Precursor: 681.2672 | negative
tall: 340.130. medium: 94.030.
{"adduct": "[2M-H]-", "formula": "C18H19N3O4", "precursor_ion": "C36H37N6O8-", "fragments": "340.130 C18H18N3O4-; 94.030 C5H4NO-", "groups": "amide, benzene ring, pyridine, morpholine", "name": "6-hydroxy-N-[2-methyl-3-(morpholine-4-carbonyl)phenyl]pyridine-3-carboxamide", "smiles": "Cc1c(NC(=O)c2ccc(O)nc2)cccc1C(=O)N1CCOCC1", "instrument": "Bruker timsTOF Pro 2", "collision_energy": "20/40/60 eV combined", "ccs": "261.2"}
